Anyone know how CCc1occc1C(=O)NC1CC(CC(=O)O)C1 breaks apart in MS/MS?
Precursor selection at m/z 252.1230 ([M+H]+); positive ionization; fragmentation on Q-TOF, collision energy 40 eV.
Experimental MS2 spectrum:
strong (>30%): 123.045
medium (5-30%): 108.021
weak (<5%): 67.055 71.050 80.027 95.050
